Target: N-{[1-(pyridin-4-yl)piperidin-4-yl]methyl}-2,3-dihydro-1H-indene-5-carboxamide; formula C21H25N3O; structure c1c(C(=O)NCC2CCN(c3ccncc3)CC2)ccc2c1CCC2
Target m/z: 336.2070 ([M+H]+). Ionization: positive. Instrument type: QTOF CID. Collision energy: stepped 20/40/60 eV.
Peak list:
ProductMz	79.0421	91.0549	107.0613	108.0686	115.0552	117.0709	133.0772	145.0658	161.1083	175.1237	336.2077
Height	4	5	7	5	11	21	2	80	2	4	100
label	C5H5N+	C7H7+	C6H7N2+	C6H8N2+	C9H7+	C9H9+	C8H9N2+	C10H9O+	C10H13N2+	C11H15N2+	C21H26N3O+
Ion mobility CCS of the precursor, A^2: 193.4
